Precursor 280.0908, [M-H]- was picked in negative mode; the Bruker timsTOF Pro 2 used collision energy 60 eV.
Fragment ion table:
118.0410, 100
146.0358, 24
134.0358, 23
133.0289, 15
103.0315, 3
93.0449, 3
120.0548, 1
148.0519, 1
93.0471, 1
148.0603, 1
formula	C13H13F2N3O2
fragments	146.0358 C7H4N3O-, 134.0358 C6H4N3O-, 118.0410 C6H4N3-
smiles	O=C1CN(C(=O)CC2CC(F)(F)C2)c2ccncc2N1
name	1-[2-(3,3-difluorocyclobutyl)acetyl]-1H,2H,3H,4H-pyrido[3,4-b]pyrazin-3-one
